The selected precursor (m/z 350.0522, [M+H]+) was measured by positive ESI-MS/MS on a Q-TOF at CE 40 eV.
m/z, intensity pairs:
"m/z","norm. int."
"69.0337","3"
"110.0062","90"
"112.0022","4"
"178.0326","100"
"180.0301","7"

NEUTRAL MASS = 349.0442
PRECURSOR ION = C16H16NO4S2+
FRAGMENTS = 178.0326 C9H8NOS+
FORMULA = C16H15NO4S2
RDBE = 10
GROUPS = benzene ring; thiophene
SMILES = Cc1oc(-c2cccs2)nc1COc1cccc(S(C)(=O)=O)c1
NAME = 4-[(3-methanesulfonylphenoxy)methyl]-5-methyl-2-(thiophen-2-yl)-1,3-oxazole
